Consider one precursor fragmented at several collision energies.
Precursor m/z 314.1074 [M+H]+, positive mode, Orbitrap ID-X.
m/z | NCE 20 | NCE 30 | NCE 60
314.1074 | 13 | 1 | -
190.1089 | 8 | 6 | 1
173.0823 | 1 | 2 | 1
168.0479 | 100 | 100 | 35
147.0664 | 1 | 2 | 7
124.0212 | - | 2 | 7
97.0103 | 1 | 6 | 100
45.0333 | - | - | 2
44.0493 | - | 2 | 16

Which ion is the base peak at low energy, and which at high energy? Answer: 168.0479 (C8H10NOS+) and 97.0103 (C5H5S+), respectively.
1. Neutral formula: C15H15N5OS
2. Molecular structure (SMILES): O=C(Cc1ccsc1)NCCn1ccc(-c2cnccn2)n1
